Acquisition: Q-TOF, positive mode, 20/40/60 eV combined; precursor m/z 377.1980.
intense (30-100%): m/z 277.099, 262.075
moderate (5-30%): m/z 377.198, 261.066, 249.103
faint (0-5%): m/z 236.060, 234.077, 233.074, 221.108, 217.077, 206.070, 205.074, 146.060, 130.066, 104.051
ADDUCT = [M+H]+
NEUTRAL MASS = 376.1899
FORMULA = C22H24N4O2
FRAGMENTS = 277.099 C17H13N2O2+, 262.075 C16H10N2O2+, 261.066 C16H9N2O2+, 249.103 C16H13N2O+
GROUPS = amide; methoxy; secondary amine; benzene ring; pyrrolidine; pyrazole
SMILES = COc1ccccc1-c1nn(-c2ccccc2)cc1C(=O)N(C)C1CCNC1
NAME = 3-(2-methoxyphenyl)-N-methyl-1-phenyl-N-(pyrrolidin-3-yl)-1H-pyrazole-4-carboxamide
